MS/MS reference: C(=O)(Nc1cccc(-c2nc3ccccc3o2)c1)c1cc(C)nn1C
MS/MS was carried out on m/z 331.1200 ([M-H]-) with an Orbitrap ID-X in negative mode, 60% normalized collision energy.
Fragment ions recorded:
Small: [52.0187]
Medium: [41.9980 [CNO-] 95.0608 [C5H7N2-] 235.0503 [C14H7N2O2-]]
Large: [54.0343]
